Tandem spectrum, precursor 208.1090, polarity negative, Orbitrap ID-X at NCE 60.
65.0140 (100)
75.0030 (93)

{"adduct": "[M-H]-", "candidate_formulas": "C10H15N3O2 (-0.7 ppm), C5H16ClN7 (+3.4 ppm)", "formula": "C10H15N3O2"}
